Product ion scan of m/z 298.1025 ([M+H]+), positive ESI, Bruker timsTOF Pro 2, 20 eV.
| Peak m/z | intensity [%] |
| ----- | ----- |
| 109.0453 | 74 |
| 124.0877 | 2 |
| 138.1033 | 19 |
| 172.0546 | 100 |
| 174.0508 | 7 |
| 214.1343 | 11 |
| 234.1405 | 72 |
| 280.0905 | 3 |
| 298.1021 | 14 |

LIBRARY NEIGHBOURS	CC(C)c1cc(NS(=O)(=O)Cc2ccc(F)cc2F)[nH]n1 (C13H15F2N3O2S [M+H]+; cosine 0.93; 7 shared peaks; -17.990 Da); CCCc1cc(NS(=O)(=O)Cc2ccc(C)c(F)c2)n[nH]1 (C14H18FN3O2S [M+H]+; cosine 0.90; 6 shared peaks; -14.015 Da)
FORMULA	C13H16FN3O2S
RDBE	7
SMILES	S(=O)(=O)(Cc1ccc(F)cc1)Nc1n[nH]c(CC)c1C
NAME	N-(5-ethyl-4-methyl-1H-pyrazol-3-yl)-1-(4-fluorophenyl)methanesulfonamide
